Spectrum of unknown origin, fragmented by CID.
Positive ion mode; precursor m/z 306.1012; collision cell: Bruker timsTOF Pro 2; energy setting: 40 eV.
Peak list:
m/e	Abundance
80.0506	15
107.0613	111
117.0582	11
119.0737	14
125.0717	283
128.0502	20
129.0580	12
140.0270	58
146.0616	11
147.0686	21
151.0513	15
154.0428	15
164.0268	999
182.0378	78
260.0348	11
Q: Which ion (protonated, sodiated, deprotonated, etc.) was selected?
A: [M+H]+
Q: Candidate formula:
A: C15H16ClN3O2
Q: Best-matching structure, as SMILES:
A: CCNc1ccc(Cl)cc1C(=O)Nc1c[nH]c(=O)c(C)c1
Q: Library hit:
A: 5-chloro-2-(ethylamino)-N-(5-methyl-6-oxo-1,6-dihydropyridin-3-yl)benzamide
